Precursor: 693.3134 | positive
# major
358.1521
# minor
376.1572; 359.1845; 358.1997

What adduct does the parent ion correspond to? [2M+Na]+. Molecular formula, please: C20H21N3O2. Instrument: Bruker timsTOF Pro 2. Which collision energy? 20/40/60 eV combined. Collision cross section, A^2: 261.6.
